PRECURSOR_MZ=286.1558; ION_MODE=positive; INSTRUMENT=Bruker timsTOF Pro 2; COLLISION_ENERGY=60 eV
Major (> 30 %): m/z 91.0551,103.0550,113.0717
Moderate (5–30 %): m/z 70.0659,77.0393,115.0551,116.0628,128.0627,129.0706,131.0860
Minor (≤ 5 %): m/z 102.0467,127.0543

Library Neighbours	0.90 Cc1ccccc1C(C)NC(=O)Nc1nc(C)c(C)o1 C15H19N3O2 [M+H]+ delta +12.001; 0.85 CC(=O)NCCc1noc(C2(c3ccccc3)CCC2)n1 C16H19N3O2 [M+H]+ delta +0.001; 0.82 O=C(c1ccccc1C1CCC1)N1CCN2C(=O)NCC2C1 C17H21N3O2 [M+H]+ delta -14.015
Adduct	[M+H]+
Formula	C16H19N3O2
Fragments	116.0628 C9H8+, 113.0717 C5H9N2O+, 103.0550 C8H7+, 91.0551 C7H7+, 77.0393 C6H5+
Diagnostic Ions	77.0393 = phenyl
Groups	urea, benzene ring
Smiles	Cc1nc(NC(=O)NC2(c3ccccc3)CCC2)oc1C
